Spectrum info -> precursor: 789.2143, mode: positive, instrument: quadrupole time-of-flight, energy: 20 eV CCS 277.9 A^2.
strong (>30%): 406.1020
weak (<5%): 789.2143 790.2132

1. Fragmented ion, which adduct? [2M+Na]+
2. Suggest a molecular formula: C19H17N3O6
3. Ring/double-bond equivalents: 13
